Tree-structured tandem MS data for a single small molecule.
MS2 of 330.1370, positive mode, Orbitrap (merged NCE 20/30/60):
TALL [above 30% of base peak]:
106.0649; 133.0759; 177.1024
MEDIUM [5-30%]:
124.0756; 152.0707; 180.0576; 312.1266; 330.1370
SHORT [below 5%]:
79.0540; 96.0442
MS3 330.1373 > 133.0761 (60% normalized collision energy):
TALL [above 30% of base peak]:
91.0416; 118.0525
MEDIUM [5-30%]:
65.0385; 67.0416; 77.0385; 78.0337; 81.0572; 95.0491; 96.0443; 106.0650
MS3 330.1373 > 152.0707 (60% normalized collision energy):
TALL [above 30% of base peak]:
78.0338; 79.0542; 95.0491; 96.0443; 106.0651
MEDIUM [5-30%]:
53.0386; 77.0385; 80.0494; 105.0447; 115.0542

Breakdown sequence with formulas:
C18H21ClN3O+ -(C10H12ClNO)-> C8H9N2+
Which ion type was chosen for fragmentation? [M+H]+. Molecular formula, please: C18H20ClN3O. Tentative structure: c1(C(=O)N2CCNCC2c2cccc(Cl)c2)ncccc1CC.
